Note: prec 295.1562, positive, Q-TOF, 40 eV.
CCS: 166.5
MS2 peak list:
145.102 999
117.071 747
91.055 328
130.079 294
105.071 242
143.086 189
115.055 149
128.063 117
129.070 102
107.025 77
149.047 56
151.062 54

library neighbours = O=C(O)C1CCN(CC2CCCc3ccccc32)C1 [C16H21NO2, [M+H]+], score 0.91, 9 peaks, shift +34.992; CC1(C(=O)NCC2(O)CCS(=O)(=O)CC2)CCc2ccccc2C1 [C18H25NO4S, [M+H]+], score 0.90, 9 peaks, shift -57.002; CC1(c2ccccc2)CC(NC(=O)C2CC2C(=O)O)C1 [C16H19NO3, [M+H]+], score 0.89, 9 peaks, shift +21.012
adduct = [M+H]+
neutral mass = 294.1481
candidate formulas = C14H27FOS2 (+0.6 ppm), C14H19FN4O2 (-1.0 ppm), C17H18N4O (+2.9 ppm), C12H24FN2O3P (-6.6 ppm), C14H28ClO2P (-8.9 ppm); 21 CHNOPSFCl formulas within 10 ppm
formula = C17H18N4O
precursor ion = C17H19N4O+
diagnostic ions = 91.055 = benzyl/tropylium
name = 3-methyl-N-[(1,2,3,4-tetrahydronaphthalen-1-yl)methyl]-[1,2]oxazolo[5,4-d]pyrimidin-4-amine
smiles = Cc1noc2ncnc(NCC3CCCc4ccccc43)c12
